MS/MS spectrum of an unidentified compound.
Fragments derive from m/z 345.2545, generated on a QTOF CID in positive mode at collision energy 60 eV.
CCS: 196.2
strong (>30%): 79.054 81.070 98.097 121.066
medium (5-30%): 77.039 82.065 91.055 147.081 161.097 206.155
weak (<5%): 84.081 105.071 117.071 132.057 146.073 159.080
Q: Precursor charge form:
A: [M+H]+
Q: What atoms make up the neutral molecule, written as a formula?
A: C21H32N2O2
Q: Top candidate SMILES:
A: COc1cccc(CC2CCN(C3CCC(NC(C)=O)CC3)CC2)c1
